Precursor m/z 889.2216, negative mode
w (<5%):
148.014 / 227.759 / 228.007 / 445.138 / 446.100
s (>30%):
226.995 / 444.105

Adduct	[2M-H]-
Formula	C21H23N3O4S2
Smiles	Cc1cccc(C(=O)NC(C(=O)Nc2nc3ccc(S(C)(=O)=O)cc3s2)C(C)C)c1
Name	(2S)-N-(6-methanesulfonyl-1,3-benzothiazol-2-yl)-3-methyl-2-[(3-methylphenyl)formamido]butanamide
Instrument	Bruker timsTOF Pro 2
Collision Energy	stepped 20/40/60 eV
Ccs	292.2
